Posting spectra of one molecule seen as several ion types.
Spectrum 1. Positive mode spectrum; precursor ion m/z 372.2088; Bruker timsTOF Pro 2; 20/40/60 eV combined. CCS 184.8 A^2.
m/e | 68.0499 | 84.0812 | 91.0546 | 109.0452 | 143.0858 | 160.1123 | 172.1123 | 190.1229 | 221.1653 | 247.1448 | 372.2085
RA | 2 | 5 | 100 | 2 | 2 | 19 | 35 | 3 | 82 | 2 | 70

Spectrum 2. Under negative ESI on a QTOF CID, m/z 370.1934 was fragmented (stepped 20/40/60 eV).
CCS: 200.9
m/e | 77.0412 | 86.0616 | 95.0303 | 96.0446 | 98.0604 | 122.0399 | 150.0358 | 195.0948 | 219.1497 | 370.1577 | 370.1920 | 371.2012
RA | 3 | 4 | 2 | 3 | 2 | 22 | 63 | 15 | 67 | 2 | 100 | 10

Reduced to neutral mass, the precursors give 371.2015 from 372.2088 as [M+H]+; 371.2007 from 370.1934 as [M-H]-.
1. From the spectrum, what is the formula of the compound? C21H26FN3O2
2. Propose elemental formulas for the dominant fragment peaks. from the [M+H]+ precursor, 221.1653 C13H21N2O+, 172.1123 C12H14N+, 160.1123 C11H14N+, 91.0546 C7H7+, 84.0812 C5H10N+
3. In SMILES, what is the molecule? CN(CC1(O)CCN(Cc2ccccc2)C1)C(=O)NCc1cccc(F)c1
4. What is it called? 3-[(1-benzyl-3-hydroxypyrrolidin-3-yl)methyl]-1-[(3-fluorophenyl)methyl]-3-methylurea
